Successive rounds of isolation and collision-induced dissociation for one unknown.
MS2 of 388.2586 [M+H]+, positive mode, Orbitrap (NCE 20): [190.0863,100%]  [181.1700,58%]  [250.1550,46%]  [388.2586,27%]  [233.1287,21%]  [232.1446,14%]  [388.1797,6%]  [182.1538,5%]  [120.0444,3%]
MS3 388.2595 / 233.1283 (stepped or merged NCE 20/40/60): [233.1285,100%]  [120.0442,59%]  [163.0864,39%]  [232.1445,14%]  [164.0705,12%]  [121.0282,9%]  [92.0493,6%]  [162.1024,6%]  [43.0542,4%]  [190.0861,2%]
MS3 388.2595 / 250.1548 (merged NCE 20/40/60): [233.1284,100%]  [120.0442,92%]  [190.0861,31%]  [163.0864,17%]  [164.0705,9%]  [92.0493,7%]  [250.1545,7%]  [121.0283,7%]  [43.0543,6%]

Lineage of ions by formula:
C22H34N3O3+, minus C9H17NO gives C13H17N2O2+
C22H34N3O3+, minus C9H14O gives C13H20N3O2+
Formula	C22H33N3O3
Smiles	CC(C)C(=O)Nc1ccc(C(=O)NCCNC(=O)CCC2CCCCC2)cc1
